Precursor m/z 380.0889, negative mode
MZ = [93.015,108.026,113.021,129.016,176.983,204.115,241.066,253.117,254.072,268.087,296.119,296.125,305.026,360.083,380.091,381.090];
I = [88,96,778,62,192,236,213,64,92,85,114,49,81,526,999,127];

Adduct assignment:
[M-H]-
What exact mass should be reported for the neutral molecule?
381.0959
Possible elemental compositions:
C18H21FNO3PS (-0.5 ppm), C17H17F2N3O3S (+0.8 ppm), C15H17ClFN7S (+6.1 ppm), C10H17F5N5O3P (-7.2 ppm), C18H16N5O3P (-7.6 ppm); 145 CHNOPSFCl formulas within 10 ppm
Predicted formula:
C17H17F2N3O3S
Give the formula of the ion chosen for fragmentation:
C17H16F2N3O3S-
MS2 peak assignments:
360.083 C17H15FN3O3S-; 176.983 C6H3F2O2S-; 113.021 C6H3F2-; 93.015 C6H2F-
Detected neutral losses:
FH (hydrogen fluoride) to 360.083
Degree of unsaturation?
10
Anyone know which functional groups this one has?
amide, aniline nitrogen, sulfonamide, benzene ring, pyrrolidine, aryl fluoride
Canonical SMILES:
NC(=O)c1ccc(N2CCCC2)c(NS(=O)(=O)c2ccc(F)cc2F)c1
Instrument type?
Bruker timsTOF Pro 2
Energy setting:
40 eV
CCS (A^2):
182.4
